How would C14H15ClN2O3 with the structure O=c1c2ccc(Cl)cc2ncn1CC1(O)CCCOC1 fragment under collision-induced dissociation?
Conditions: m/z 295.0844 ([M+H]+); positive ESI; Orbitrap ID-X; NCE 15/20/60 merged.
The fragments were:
peaks <- data.frame(Mz = c(138.0105, 154.0054, 163.0058, 163.9898, 181.0164, 295.0845),
  y = c(0.06, 0.05, 0.03, 0.11, 1.00, 0.97),
  annotation = c(NA, NA, "C8H4ClN2+", "C8H3ClNO+", "C8H6ClN2O+", "C14H16ClN2O3+"))
